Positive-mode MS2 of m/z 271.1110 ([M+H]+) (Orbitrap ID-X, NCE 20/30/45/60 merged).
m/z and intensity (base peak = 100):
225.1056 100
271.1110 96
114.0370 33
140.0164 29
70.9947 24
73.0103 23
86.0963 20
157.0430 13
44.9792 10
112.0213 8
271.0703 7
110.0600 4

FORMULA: C12H18N2O3S
SMILES: Cc1nc(C)c(C(=O)NC(C)(C(=O)O)C(C)C)s1
